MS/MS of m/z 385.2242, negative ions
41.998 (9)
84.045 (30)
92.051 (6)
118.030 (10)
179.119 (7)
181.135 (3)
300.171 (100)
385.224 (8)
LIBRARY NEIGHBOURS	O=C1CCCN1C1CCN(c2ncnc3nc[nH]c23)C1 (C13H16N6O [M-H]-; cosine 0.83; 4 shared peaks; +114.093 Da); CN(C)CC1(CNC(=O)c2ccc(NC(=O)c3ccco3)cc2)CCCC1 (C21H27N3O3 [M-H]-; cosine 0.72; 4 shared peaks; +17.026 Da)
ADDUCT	[M-H]-
FORMULA	C21H30N4O3
PRECURSOR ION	C21H29N4O3-
DIAGNOSTIC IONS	41.998 = cyanate
SMILES	CN(CC1CCN(C(=O)Nc2ccccc2)CC1)C(=O)CCN1CCCC1=O
INSTRUMENT	Orbitrap ID-X, MSn scans merged into one pseudo-MS2
COLLISION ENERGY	merged NCE 20/30/40/60
